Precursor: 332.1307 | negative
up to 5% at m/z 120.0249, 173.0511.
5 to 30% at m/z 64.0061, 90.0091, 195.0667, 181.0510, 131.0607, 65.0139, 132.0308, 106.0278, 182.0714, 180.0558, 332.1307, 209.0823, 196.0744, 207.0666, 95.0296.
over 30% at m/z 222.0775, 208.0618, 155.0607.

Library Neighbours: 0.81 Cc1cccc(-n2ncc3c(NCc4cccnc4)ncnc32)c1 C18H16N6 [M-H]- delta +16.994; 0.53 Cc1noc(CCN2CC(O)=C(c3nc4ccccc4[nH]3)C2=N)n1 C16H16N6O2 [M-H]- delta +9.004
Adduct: [M-H]-
Neutral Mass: 333.1390
Formula: C19H16FN5
Smiles: Cc1ccccc1-n1ncc2c(NCc3ccc(F)cc3)ncnc21
Instrument: Orbitrap ID-X
Collision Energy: NCE 60%
